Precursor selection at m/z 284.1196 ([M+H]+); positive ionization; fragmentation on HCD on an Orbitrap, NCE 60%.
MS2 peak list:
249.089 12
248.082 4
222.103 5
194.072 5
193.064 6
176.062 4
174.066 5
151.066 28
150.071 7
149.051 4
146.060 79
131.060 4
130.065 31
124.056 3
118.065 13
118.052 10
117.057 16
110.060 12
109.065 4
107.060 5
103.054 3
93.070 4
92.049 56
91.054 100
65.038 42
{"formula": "C16H14FN3O", "class": "Organoheterocyclic compounds > Diazanaphthalenes > Benzodiazines", "smiles": "Cc1ccccc1-n1c(CF)nc2ccc(N)cc2c1=O", "name": "afloqualone"}
